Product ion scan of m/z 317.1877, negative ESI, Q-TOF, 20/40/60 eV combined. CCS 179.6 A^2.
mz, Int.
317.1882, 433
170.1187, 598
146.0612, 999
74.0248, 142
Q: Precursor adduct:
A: [M-H]-
Q: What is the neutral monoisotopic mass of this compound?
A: 318.1943
Q: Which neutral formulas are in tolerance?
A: C15H27FN2O4 (-1.6 ppm), C18H26N2O3 (+2.0 ppm), C17H31ClO3 (-3.8 ppm), C13H27ClN6O (+4.7 ppm), C11H23FN8O2 (+6.8 ppm); 17 CHNOPSFCl formulas within 10 ppm
Q: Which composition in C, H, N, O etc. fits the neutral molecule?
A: C18H26N2O3
Q: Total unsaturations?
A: 7
Q: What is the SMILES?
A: C(N)(=O)C(Cc1ccccc1)NC(=O)COC1CCCC(C)C1
